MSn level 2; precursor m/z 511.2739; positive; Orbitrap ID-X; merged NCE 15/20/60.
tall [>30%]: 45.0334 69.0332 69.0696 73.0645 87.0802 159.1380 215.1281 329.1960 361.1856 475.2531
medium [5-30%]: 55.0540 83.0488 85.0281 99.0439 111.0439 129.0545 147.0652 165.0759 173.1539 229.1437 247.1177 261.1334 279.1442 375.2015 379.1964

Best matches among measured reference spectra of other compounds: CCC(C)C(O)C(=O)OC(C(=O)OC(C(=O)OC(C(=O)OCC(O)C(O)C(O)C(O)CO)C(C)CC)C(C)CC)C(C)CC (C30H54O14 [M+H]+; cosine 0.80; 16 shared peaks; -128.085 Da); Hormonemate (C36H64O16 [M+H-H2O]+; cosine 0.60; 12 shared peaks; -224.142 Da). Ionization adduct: [M+H]+. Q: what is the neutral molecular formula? C23H42O12. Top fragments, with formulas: 361.1856 C17H29O8+, 329.1960 C17H29O6+, 215.1281 C11H19O4+, 159.1380 C9H19O2+, 87.0802 C5H11O+, 69.0696 C5H9+, 69.0332 C4H5O+, 45.0334 C2H5O+. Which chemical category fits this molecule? Organic acids and derivatives > Peptidomimetics > Depsipeptides. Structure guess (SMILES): CCC(C)C(O)C(=O)OC(C(=O)OC(C(=O)OCC(O)C(O)C(O)C(O)CO)C(C)CC)C(C)C.
